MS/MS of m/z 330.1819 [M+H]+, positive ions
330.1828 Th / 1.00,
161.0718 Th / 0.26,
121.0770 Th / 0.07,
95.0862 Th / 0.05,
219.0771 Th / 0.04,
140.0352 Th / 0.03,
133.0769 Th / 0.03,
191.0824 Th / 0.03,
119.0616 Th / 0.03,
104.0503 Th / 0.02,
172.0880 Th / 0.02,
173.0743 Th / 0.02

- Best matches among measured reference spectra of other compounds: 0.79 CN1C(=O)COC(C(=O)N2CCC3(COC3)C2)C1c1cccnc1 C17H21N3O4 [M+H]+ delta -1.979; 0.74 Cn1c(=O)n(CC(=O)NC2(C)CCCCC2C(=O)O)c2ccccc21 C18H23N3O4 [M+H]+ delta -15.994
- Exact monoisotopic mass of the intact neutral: 329.1739
- Anyone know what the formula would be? C18H23N3O3
- Report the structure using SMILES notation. CN1C(=O)COC(C(=O)N2CC3(CCCC3)C2)C1c1cccnc1
- Instrument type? Bruker timsTOF Pro 2
- Energy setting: stepped 20/40/60 eV
- CCS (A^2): 188.2
